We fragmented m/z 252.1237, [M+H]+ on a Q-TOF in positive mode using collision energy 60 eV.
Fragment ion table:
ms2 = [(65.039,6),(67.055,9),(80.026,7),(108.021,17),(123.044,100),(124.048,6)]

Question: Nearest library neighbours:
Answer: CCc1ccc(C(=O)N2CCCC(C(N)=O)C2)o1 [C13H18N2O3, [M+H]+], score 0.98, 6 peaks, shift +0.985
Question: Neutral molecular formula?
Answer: C13H17NO4
Question: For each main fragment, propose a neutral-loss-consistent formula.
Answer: 123.044 C7H7O2+; 108.021 C6H4O2+; 80.026 C5H4O+; 67.055 C5H7+; 65.039 C5H5+
Question: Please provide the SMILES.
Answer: CCc1ccc(C(=O)N2CCCC(C(=O)O)C2)o1
Question: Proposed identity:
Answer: 1-(5-ethylfuran-2-carbonyl)piperidine-3-carboxylic acid
